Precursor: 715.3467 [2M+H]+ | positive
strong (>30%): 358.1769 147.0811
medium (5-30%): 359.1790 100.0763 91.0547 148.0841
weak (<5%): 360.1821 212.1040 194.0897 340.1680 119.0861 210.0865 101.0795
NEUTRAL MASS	357.1689
FORMULA	C19H23N3O4
FRAGMENTS	358.1769 C19H24N3O4+; 212.1040 C9H14N3O3+; 147.0811 C10H11O+; 100.0763 C5H10NO+; 91.0547 C7H7+
RDBE	10
SMILES	c1(CN2CCC(O)C2)nc(C(=O)NC2(c3ccccc3OC)CC2)co1
INSTRUMENT	Bruker timsTOF Pro 2
COLLISION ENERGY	40 eV
CCS	249.7
